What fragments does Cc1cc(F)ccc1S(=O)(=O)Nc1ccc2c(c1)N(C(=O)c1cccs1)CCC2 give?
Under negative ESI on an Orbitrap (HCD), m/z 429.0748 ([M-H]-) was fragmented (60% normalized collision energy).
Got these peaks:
above 30% of base peak: 154.9967
5-30%: 82.9956; 173.0073; 223.0872; 255.0593; 317.0758; 401.0434; 429.0749
